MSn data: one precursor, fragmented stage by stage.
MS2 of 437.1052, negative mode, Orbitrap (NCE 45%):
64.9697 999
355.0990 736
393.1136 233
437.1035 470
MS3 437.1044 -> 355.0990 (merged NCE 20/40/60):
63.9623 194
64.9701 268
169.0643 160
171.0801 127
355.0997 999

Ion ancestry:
C19H22ClN4O4S- -(C4H2O2)-> C15H20ClN4O2S-
Precursor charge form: [M-H]-. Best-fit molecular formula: C19H23ClN4O4S. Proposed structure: Cc1nn2c(c1-c1ccc(Cl)c(S(=O)(=O)NCCC(C)C)c1)NC(=O)CCC2=O.
